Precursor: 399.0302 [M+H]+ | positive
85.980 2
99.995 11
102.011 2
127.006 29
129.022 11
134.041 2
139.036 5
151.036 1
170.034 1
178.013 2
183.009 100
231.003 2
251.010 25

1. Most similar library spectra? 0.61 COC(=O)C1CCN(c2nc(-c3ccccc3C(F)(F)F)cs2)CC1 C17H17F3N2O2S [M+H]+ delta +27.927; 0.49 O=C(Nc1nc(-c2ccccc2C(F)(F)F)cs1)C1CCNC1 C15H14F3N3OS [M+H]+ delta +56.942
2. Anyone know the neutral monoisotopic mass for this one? 398.0216
3. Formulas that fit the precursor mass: C16H13ClFN2O5P (-1.4 ppm), C10H9ClF6N4O4 (+3.2 ppm), C16H10ClF3N4OS (+3.3 ppm), C21H12F2O2S2 (-4.4 ppm), C20H7N4O4P (+6.1 ppm); 249 CHNOPSFCl formulas within 10 ppm
4. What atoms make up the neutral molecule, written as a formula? C16H10ClF3N4OS
5. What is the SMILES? Cc1ncc(Cl)c(C(=O)Nc2nc(-c3ccccc3C(F)(F)F)cs2)n1
6. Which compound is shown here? 5-chloro-2-methyl-N-{4-[2-(trifluoromethyl)phenyl]-1,3-thiazol-2-yl}pyrimidine-4-carboxamide
7. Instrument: Bruker timsTOF Pro 2
8. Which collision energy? 60 eV
9. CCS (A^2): 185.0
